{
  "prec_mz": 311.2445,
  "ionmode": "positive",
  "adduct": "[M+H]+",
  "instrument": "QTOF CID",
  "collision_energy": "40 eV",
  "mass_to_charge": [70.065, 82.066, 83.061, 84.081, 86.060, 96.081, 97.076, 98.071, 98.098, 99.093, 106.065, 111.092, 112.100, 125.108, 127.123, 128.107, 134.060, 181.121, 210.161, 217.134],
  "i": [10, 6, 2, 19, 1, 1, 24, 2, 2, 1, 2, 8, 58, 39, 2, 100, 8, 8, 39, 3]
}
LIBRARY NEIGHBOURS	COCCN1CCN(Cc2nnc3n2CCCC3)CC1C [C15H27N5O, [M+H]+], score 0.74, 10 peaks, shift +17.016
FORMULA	C16H30N4O2
FRAGMENTS	210.161 C11H20N3O+, 128.107 C7H14NO+, 112.100 C6H12N2+
SMILES	CC1COCCN1CCN1CCN(CC(=O)NC2CC2)CC1
NAME	N-cyclopropyl-2-{4-[2-(3-methylmorpholin-4-yl)ethyl]piperazin-1-yl}acetamide
